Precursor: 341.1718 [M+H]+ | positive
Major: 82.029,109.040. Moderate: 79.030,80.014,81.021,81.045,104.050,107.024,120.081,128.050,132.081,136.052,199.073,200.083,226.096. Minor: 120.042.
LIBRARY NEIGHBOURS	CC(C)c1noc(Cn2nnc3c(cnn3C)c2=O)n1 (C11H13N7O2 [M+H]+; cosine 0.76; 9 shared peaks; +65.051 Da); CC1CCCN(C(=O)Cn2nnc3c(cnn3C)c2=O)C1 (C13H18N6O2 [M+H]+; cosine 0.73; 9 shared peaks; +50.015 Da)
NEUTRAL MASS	340.1648
FORMULA	C17H20N6O2
SMILES	CCC(C)c1ccc(NC(=O)Cn2nnc3c(cnn3C)c2=O)cc1
INSTRUMENT	Bruker timsTOF Pro 2
COLLISION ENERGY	60 eV
CCS	185.3
